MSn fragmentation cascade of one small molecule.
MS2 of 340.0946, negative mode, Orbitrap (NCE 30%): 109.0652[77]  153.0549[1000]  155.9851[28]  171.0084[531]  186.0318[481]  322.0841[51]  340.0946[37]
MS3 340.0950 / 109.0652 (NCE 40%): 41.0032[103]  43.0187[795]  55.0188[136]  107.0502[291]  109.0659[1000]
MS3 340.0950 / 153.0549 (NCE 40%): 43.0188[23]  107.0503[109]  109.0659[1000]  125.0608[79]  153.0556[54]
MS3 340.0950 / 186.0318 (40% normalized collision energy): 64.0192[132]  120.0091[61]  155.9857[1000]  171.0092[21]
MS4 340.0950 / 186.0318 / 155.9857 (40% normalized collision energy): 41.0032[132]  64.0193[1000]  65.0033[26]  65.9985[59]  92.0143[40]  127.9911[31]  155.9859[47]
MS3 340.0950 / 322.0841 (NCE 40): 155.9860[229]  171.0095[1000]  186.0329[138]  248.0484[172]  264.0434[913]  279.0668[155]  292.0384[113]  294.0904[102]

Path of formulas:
C16H19ClNO5-, minus C9H10ClNO4 gives C7H9O-
C16H19ClNO5-, minus C8H10ClNO2 gives C8H9O3-
C16H19ClNO5-, minus C8H10O3 gives C8H9ClNO2-, minus C2H6 gives C6H3ClNO2-
C16H19ClNO5-, minus H2O gives C16H17ClNO4-
Q: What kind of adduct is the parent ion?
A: [M-H]-
Q: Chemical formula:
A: C16H20ClNO5
Q: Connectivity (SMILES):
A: c1(OC)cc(NC(=O)C2CCCCC2C(=O)O)c(OC)cc1Cl
